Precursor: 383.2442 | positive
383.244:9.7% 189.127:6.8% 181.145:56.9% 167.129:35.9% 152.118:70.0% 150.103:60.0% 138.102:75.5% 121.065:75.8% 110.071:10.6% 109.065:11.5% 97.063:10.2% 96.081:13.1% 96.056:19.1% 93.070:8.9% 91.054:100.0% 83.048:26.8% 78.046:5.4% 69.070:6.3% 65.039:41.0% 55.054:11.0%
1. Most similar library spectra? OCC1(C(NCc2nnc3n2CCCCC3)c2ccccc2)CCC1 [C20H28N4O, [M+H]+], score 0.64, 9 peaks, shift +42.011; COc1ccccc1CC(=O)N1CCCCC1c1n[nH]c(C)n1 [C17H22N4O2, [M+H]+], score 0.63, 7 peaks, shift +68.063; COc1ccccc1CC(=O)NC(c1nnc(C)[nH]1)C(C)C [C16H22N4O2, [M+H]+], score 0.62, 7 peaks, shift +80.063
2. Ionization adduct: [M+H]+
3. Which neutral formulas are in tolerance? C22H30N4O2 (+0.1 ppm), C18H35FO7 (+0.6 ppm), C21H34O6 (+3.6 ppm); 21 CHNOPSFCl formulas within 5 ppm
4. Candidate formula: C22H30N4O2
5. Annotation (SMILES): n1nc(CNC(=O)C2(c3ccccc3OC)CCCCC2)n2c1CCCCC2
6. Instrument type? Orbitrap ID-X, MSn scans merged into one pseudo-MS2
7. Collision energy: stepped or merged NCE 20/30/40/60
